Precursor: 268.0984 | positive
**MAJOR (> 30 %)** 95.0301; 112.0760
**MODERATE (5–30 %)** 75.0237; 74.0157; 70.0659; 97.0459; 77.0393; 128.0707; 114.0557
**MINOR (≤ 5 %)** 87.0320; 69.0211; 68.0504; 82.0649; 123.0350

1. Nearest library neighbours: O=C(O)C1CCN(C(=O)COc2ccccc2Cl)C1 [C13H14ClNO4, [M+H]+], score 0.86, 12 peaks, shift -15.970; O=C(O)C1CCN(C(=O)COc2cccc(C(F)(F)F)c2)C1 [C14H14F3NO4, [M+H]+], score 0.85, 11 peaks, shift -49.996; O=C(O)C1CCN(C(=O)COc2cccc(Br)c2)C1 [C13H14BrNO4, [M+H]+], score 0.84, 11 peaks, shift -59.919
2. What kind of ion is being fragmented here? [M+H]+
3. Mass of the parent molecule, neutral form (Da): 267.0907
4. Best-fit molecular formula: C13H14FNO4
5. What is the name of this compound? 1-[2-(3-fluorophenoxy)acetyl]pyrrolidine-3-carboxylic acid
6. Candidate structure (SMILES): N1(C(=O)COc2cccc(F)c2)CCC(C(=O)O)C1
7. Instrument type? Bruker timsTOF Pro 2
8. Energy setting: 60 eV
9. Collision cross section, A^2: 159.3
